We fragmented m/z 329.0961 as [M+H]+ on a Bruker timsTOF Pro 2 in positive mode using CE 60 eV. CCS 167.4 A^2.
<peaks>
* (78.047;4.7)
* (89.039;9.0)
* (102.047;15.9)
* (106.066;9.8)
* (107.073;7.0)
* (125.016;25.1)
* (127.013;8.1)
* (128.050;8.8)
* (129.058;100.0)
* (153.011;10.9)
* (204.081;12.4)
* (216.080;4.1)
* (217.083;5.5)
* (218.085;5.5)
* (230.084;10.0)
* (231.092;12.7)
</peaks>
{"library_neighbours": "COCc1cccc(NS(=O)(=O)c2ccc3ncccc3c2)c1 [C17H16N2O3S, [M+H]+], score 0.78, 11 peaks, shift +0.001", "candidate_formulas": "C10H22ClN4O2PS (-0.4 ppm), C17H16N2O3S (+2.0 ppm), C14H14F6O2 (-3.0 ppm), C17H16F4S (-6.3 ppm); 79 CHNOPSFCl formulas within 10 ppm", "formula": "C17H16N2O3S", "fragments": "129.058 C9H7N+; 106.066 C7H8N+; 102.047 C8H6+", "smiles": "c1c(COC)cccc1NS(=O)(=O)c1cccc2ncccc12"}
